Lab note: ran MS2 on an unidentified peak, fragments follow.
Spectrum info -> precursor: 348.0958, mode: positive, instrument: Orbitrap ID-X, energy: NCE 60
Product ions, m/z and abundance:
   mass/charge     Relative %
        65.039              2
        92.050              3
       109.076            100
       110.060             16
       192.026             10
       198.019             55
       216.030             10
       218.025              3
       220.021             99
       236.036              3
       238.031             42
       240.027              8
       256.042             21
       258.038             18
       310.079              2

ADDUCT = [M+H]+
FORMULA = C17H12F3N3O2
SMILES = Cc1ccnc(NC(=O)c2c[nH]c3c(C(F)(F)F)cccc3c2=O)c1
